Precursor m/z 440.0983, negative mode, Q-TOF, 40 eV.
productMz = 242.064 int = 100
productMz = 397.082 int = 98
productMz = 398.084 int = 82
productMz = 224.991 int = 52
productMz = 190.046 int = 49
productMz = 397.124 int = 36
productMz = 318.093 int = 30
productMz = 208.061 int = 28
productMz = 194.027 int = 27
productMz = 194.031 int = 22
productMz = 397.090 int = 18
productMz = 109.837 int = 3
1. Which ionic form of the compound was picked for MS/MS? [M-H]-
2. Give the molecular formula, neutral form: C19H19N7O2S2
3. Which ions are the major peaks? 398.084 C17H16N7OS2-; 224.991 C7H5N4OS2-; 194.027 C5H4N7S-; 190.046 C9H8N3S-
4. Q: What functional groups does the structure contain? sulfone; thioether; benzene ring
5. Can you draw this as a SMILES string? Cc1ccccc1-c1nnc(SCc2nnnn2-c2ccc(S(C)(=O)=O)cc2)n1C
